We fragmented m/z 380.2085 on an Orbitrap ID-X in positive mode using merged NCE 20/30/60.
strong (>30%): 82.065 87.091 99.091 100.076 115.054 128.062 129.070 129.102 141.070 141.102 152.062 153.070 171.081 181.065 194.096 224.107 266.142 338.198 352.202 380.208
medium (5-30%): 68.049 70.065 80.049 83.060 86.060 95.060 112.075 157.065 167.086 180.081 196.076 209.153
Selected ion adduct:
[M+H]+
Neutral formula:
C21H25N5O2
Please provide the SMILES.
c1(OCCn2cc(CN3CCN(C(C)=O)CC3)nn2)cccc2ccccc12
